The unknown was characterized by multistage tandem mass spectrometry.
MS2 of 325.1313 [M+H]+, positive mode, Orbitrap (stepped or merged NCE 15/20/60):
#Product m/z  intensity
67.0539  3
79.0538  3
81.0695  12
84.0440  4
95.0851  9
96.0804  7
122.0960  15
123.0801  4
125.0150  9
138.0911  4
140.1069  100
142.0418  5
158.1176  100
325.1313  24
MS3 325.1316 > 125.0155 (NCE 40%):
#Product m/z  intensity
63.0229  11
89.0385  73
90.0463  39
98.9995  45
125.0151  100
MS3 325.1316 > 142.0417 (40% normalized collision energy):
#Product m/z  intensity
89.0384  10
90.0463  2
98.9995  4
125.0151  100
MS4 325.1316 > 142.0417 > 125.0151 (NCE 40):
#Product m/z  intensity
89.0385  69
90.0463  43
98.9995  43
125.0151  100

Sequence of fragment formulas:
C16H22ClN2O3+ -(C9H16N2O3)-> C7H6Cl+
C16H22ClN2O3+ -(C9H13NO3)-> C7H9ClN+ -(H3N)-> C7H6Cl+
1. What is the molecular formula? C16H21ClN2O3
2. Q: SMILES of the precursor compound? O=C(O)CCC1CCCCN1C(=O)NCc1cccc(Cl)c1
